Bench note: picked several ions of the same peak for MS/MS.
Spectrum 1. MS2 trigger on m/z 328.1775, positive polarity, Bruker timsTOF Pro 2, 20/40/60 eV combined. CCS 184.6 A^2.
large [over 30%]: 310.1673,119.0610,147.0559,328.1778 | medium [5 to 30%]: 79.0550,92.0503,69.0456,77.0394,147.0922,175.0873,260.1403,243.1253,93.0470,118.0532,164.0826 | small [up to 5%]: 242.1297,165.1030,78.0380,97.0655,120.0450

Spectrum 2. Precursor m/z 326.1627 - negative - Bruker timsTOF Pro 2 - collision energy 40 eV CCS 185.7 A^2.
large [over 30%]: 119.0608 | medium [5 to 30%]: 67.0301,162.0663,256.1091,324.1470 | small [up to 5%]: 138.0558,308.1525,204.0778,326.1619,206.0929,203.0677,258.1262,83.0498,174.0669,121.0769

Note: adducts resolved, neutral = 327.1702 from 328.1775 as [M+H]+, 327.1700 from 326.1627 as [M-H]-.
1. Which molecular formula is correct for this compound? C17H21N5O2
2. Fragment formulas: from the [M-H]- precursor, 308.1525 C17H18N5O-; 162.0663 C8H8N3O-; 138.0558 C7H8NO2-; 119.0608 C7H7N2-; 67.0301 C3H3N2-
3. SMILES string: O=C(NC1CC(Cn2cccn2)CC1O)c1cnc(C2CC2)nc1
